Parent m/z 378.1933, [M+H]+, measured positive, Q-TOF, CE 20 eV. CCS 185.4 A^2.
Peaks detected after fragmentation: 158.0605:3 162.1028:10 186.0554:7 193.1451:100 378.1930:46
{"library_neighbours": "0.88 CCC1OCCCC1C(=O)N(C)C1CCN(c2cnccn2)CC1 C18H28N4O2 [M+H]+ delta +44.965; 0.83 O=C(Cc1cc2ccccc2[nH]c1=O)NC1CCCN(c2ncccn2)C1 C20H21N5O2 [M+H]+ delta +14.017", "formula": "C21H23N5O2", "groups": "amide; benzene ring; pyridine; piperidine", "smiles": "CN(C(=O)Cc1cc2ccccc2[nH]c1=O)C1CCCN(c2cccnn2)C1", "name": "N-methyl-2-(2-oxo-1,2-dihydroquinolin-3-yl)-N-[1-(pyridazin-3-yl)piperidin-3-yl]acetamide"}
